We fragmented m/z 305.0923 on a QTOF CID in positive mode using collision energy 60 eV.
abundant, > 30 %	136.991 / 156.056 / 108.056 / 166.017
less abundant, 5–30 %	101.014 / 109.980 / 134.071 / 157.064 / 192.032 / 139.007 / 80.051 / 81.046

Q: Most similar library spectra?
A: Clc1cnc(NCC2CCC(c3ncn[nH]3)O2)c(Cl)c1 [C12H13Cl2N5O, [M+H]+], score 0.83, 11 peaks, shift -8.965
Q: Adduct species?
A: [M+H]+
Q: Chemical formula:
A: C13H13ClN6O
Q: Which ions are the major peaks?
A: 166.017 C7H5ClN3+, 156.056 C9H6N3+, 136.991 C6H2ClN2+, 108.056 C5H6N3+, 101.014 C6HN2+
Q: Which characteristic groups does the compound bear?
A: nitrile, pyridine, aryl chloride
Q: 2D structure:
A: [nH]1ncnc1C1CCC(CNc2ccc(Cl)c(C#N)n2)O1
